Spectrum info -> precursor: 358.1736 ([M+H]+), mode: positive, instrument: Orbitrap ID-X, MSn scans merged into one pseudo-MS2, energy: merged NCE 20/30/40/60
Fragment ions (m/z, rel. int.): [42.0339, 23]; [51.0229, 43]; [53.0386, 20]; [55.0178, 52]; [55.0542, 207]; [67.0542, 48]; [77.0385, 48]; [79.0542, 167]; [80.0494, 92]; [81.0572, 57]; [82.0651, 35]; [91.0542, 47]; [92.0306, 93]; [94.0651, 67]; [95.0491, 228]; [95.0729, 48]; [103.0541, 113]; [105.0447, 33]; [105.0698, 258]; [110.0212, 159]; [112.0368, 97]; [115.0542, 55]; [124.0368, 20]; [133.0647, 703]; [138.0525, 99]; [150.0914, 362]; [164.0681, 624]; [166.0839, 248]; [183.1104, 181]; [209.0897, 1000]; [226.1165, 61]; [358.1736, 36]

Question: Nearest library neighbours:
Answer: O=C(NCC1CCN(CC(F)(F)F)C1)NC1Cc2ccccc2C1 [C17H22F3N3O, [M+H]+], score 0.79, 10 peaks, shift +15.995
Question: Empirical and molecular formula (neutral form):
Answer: C17H22F3N3O2
Question: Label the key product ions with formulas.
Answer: 209.0897 C8H12F3N2O+; 164.0681 C7H9F3N+; 150.0914 C9H12NO+; 133.0647 C9H9O+; 105.0698 C8H9+
Question: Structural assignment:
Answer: O=C(NCC1CCN(CC(F)(F)F)C1)NC1c2ccccc2CC1O
